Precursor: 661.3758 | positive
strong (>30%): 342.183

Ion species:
[2M+Na]+
Which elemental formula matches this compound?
C14H29N3O3S
Instrument:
Bruker timsTOF Pro 2
Collision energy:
20 eV
CCS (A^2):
269.4
